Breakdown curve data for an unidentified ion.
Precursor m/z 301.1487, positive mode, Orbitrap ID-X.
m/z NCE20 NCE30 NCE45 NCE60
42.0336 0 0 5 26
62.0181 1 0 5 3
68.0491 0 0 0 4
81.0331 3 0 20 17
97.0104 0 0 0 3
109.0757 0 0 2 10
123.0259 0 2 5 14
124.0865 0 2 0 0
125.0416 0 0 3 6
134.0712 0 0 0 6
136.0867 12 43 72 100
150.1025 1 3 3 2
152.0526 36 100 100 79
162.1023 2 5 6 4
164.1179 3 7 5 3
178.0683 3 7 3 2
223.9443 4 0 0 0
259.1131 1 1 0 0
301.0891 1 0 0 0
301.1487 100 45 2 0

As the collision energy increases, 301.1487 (C16H21N4S+) gives way to 136.0867 (C7H10N3+) as the dominant ion.
ADDUCT	[M+H]+
FORMULA	C16H20N4S
SMILES	Cc1ncnc(N2CC(N3CCc4sccc4C3)C2)c1C
